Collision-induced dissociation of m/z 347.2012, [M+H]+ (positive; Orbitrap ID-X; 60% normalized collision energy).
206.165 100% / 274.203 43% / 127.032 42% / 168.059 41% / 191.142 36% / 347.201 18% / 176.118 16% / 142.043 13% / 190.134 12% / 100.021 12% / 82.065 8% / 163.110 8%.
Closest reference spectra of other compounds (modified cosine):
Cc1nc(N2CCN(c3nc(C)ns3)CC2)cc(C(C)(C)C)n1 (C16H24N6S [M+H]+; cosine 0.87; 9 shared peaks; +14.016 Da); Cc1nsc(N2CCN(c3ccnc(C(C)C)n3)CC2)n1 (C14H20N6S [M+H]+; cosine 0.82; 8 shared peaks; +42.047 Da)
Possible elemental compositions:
C17H26N6S (-0.1 ppm), C16H27F5O2 (+2.3 ppm), C14H24F2N6O2 (+3.0 ppm); 17 CHNOPSFCl formulas within 5 ppm
Give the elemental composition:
C17H26N6S
Give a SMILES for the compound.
Cc1nsc(N2CCN(c3nc(C(C)(C)C)nc(C)c3C)CC2)n1
